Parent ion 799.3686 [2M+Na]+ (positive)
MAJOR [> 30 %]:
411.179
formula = C23H24N4O2
fragments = 411.179 C23H24N4NaO2+
instrument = Bruker timsTOF Pro 2
collision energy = 40 eV
ccs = 276.6
